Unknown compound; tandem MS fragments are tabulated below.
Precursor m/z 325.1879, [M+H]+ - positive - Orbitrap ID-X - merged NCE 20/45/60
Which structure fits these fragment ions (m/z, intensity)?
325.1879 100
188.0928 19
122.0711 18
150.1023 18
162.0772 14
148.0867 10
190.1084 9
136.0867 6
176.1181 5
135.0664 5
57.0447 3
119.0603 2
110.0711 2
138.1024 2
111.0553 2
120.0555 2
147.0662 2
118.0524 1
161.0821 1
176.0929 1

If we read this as [M+H]+, the neutral should be 325.1879 - 1.0073 = 324.1806 Da.
Candidates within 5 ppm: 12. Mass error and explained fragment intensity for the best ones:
C8H21F5N8 -1.0 ppm, 15%
C16H20N8 -1.4 ppm, 99%
C15H24N4O4 +2.7 ppm, 65%
C13H26F2N4OS +3.3 ppm, 7%
C13H21FN8O -5.0 ppm, 100%
Tied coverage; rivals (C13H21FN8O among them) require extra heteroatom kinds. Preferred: C16H20N8, -1.4 ppm, RDBE 11.
Identify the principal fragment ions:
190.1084 C9H12N5+, loss of C7H9N3
188.0928 C9H10N5+, loss of C7H11N3
162.0772 C7H8N5+, loss of C9H13N3
150.1023 C8H12N3+, loss of C8H9N5
148.0867 C8H10N3+, loss of C8H11N5
136.0867 C7H10N3+, loss of C9H11N5
122.0711 C6H8N3+, loss of C10H13N5
Conclusion: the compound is Cc1ccnc(N2CCCN(c3ccc4nnc(C)n4n3)CC2)n1, formula C16H20N8.
